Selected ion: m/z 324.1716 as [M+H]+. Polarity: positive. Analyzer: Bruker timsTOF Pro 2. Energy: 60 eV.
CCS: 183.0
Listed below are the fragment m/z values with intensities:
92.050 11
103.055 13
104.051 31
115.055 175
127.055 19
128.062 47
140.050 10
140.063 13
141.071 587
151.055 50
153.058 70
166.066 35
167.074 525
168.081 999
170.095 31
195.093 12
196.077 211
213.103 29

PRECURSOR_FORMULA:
C19H22N3O2+
Looking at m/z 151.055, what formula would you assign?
C12H7+
Assigned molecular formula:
C19H21N3O2
Predicted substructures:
amide, benzene ring, pyridine
Which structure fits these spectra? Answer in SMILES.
Cc1nc(-c2ccccc2)ccc1C(=O)NC(CC(N)=O)C1CC1
